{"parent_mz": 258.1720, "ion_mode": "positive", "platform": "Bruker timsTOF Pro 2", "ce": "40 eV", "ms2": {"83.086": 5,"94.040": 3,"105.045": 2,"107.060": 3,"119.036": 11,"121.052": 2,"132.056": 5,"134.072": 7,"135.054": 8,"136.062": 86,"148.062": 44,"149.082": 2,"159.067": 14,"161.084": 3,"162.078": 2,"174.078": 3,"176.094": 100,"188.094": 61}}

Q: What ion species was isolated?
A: [M+H]+
Q: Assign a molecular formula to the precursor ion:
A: C14H20N5+
Q: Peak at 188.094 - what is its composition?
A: C9H10N5+
Q: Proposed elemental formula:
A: C14H19N5
Q: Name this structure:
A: 9-cyclopropyl-N-[(2,2-dimethylcyclopropyl)methyl]-9H-purin-6-amine
Q: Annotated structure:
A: CC1(C)CC1CNc1ncnc2c1ncn2C1CC1
